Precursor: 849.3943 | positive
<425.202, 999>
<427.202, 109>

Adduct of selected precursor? [2M+H]+. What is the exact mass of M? 424.1933. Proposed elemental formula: C23H28N4O2S. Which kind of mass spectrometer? Bruker timsTOF Pro 2. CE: 20 eV. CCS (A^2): 275.9.
